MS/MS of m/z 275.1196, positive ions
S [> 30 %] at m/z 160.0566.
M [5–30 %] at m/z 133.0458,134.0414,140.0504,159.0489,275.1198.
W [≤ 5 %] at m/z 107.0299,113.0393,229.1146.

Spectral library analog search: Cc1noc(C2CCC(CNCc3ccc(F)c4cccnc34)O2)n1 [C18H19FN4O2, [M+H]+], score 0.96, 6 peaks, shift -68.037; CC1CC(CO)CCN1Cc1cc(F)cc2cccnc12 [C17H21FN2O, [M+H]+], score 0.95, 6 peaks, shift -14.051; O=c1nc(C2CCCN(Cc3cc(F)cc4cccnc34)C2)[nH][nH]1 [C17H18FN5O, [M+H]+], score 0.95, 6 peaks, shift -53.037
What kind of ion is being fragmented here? [M+H]+
Formulas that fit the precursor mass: C16H19O2P (+0.2 ppm), C6H17F2N6O2P (+1.7 ppm), C15H15FN2O2 (+2.1 ppm), C8H20F2N4S2 (+9.4 ppm); 24 CHNOPSFCl formulas within 10 ppm
Based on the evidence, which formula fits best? C15H15FN2O2
Proposed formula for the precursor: C15H16FN2O2+
Which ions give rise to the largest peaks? 160.0566 C10H7FN+; 159.0489 C10H6FN+
Structural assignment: c1cnc2c(CN3CCCC3C(=O)O)ccc(F)c2c1
Which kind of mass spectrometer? Bruker timsTOF Pro 2
Energy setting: 20/40/60 eV combined
Collision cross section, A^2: 155.3
